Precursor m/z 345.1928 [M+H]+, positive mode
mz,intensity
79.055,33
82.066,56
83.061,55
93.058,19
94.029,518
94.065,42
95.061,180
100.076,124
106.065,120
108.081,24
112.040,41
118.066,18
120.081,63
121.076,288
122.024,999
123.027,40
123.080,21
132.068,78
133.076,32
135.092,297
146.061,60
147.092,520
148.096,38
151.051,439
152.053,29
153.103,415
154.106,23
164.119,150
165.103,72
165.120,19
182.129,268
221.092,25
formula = C18H24N4O3
fragments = 182.129 C9H16N3O+; 153.103 C8H13N2O+; 151.051 C7H7N2O2+; 147.092 C9H11N2+; 135.092 C8H11N2+; 122.024 C6H4NO2+; 121.076 C7H9N2+; 94.029 C5H4NO+
smiles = CC(C)Oc1cccnc1C(=O)N1CC(CO)C(c2cnn(C)c2)C1
instrument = Bruker timsTOF Pro 2
collision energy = 40 eV
ccs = 186.1
